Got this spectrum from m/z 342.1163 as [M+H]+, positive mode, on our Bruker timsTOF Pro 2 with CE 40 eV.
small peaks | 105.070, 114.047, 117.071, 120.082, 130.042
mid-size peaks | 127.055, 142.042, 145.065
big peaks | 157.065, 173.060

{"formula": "C19H19NO3S", "smiles": "COc1ccc(S(=O)(=O)NCCc2ccccc2)c2ccccc12"}
